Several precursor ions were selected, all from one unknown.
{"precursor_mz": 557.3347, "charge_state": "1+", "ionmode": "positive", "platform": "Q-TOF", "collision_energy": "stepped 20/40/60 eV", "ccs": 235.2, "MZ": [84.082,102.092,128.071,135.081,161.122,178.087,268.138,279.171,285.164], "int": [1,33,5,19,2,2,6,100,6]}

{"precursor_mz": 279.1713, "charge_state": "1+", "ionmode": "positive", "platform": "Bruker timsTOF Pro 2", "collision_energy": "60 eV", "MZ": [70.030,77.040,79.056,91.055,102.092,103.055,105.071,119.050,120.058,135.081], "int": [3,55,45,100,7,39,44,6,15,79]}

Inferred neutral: 278.1637 from 557.3347 as [2M+H]+; 278.1640 from 279.1713 as [M+H]+
1. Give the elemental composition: C15H22N2O3
2. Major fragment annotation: from the [2M+H]+ precursor, 279.171 C15H23N2O3+; 135.081 C9H11O+; 128.071 C6H10NO2+; 102.092 C5H12NO+
3. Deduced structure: COc1cc(C)cc(CNC(=O)N2CCOCC2C)c1
